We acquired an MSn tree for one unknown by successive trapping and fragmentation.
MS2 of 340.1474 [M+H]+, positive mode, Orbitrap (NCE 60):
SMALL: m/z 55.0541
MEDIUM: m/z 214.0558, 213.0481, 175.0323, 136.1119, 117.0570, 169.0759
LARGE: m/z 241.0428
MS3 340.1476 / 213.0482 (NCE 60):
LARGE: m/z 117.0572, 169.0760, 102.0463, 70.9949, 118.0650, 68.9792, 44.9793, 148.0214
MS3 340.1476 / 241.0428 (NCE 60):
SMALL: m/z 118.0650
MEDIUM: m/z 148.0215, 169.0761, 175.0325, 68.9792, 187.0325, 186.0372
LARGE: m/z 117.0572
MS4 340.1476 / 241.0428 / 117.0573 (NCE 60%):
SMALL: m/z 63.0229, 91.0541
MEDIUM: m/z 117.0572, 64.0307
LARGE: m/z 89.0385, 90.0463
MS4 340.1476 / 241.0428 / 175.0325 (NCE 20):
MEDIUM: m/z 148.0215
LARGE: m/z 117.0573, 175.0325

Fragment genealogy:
C19H22N3OS+, minus C7H13NO gives C12H9N2S+
C19H22N3OS+, minus C6H13N gives C13H9N2OS+
Question: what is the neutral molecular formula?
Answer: C19H21N3OS
Question: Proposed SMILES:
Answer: CC1CCN(C(=O)Cc2csc3nc(-c4ccccc4)cn23)CC1
